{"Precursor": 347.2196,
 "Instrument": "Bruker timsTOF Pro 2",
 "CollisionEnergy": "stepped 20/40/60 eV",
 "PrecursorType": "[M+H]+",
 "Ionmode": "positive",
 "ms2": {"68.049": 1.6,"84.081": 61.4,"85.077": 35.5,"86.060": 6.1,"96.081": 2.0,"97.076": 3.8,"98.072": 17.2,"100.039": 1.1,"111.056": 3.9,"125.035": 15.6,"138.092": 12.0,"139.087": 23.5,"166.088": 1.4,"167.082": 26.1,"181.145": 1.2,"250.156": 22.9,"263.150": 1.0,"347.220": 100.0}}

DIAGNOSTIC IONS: 84.081 = tetrahydropyridinium (piperidine type)
FORMULA: C17H26N6O2
RDBE: 8
SMILES: CCCc1noc(CCC(=O)N2CCCC(n3nc(C)nc3C)C2)n1
